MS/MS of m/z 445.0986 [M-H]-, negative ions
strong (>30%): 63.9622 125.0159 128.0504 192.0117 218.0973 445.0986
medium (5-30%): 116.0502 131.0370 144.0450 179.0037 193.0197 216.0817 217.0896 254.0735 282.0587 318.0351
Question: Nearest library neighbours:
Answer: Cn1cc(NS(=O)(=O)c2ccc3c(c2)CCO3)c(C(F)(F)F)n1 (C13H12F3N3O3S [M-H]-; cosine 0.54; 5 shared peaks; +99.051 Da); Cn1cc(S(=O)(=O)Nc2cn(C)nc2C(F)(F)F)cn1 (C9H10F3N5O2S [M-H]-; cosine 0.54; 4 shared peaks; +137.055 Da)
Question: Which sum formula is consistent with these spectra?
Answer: C22H23ClN2O4S
Question: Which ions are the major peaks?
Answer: 192.0117 C9H6NO2S-, 128.0504 C9H6N-, 63.9622 O2S-
Question: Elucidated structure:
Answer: O=C(Cn1cc(S(=O)(=O)Cc2ccccc2Cl)c2ccccc21)NCC1CCCO1
Question: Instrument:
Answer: Orbitrap ID-X, MSn scans merged into one pseudo-MS2
Question: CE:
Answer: NCE 20/30/40/60 merged
